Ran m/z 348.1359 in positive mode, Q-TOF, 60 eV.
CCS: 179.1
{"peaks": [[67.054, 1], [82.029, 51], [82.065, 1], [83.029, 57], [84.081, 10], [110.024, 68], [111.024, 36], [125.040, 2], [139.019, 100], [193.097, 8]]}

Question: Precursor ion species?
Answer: [M+H]+
Question: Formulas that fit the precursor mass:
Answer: C17H18FN3O4 (+1.4 ppm), C12H27ClFN3OS2 (+5.2 ppm), C15H15F2N7O (-5.7 ppm), C12H21N5O5S (+6.6 ppm), C12H16F3N7O2 (-9.0 ppm); 74 CHNOPSFCl formulas within 10 ppm
Question: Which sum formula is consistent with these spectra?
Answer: C17H18FN3O4
Question: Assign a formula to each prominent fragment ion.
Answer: 193.097 C10H13N2O2+, 139.019 C7H4FO2+, 111.024 C6H4FO+, 110.024 C5H4NO2+, 84.081 C5H10N+, 83.029 C5H4F+, 82.029 C4H4NO+
Question: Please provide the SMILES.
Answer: Cc1cc(C(=O)N2CCCC(NC(=O)c3cccc(F)c3O)C2)on1
